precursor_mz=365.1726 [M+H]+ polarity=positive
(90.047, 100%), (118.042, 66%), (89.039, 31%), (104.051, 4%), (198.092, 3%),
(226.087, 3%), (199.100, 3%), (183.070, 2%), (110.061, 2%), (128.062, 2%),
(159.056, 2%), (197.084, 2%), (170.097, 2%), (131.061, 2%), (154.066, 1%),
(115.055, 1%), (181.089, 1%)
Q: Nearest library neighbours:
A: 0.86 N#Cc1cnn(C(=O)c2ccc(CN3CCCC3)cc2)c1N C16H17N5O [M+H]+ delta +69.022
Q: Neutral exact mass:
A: 364.1648
Q: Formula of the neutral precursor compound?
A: C19H20N6O2
Q: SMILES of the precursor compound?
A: Cc1ccc(OCc2cccc(C(=O)N3CCCC3c3nnn[nH]3)c2)cn1
Q: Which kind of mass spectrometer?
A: Bruker timsTOF Pro 2
Q: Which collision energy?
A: 60 eV
Q: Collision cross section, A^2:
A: 180.0
